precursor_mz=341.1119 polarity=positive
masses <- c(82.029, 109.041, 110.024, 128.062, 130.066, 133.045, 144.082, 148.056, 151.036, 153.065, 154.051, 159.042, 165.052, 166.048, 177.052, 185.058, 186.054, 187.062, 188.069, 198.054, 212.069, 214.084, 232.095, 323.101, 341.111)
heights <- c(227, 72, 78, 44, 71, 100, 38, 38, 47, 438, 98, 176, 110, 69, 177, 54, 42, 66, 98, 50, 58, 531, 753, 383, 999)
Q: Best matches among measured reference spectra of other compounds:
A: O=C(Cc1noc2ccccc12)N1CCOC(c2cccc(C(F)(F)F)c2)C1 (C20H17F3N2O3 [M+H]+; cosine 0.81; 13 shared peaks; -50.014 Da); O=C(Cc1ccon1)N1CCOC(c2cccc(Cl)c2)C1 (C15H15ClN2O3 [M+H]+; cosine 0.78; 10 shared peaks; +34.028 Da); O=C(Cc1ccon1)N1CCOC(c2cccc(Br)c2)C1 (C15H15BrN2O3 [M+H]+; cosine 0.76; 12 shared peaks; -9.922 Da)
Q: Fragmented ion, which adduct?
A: [M+H]+
Q: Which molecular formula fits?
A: C16H15F3N2O3
Q: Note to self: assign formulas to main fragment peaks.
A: 323.101 C16H14F3N2O2+, 232.095 C11H13F3NO+, 214.084 C11H11F3N+, 153.065 C7H9N2O2+, 82.029 C4H4NO+
Q: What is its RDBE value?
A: 9
Q: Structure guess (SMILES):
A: O=C(Cc1ccon1)N1CCOC(c2ccc(C(F)(F)F)cc2)C1
Q: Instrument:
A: Bruker timsTOF Pro 2
Q: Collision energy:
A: stepped 20/40/60 eV
Q: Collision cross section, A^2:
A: 177.2
